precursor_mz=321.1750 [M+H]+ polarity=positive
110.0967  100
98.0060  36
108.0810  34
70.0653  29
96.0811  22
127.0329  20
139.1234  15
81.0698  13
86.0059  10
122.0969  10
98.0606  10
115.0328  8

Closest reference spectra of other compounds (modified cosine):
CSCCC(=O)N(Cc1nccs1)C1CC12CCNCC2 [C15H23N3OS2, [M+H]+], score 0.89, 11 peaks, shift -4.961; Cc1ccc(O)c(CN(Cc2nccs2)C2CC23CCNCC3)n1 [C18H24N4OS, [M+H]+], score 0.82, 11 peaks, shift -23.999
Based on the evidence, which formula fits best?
C16H24N4OS
Annotate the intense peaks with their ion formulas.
139.1234 C8H15N2+, 127.0329 C5H7N2S+, 110.0967 C7H12N+, 108.0810 C7H10N+, 98.0060 C4H4NS+, 96.0811 C6H10N+, 81.0698 C6H9+, 70.0653 C4H8N+
Canonical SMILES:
O=C(CNC1CC1)N(Cc1nccs1)C1CC12CCNCC2
Instrument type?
Bruker timsTOF Pro 2
Collision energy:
40 eV
Collision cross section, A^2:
176.1
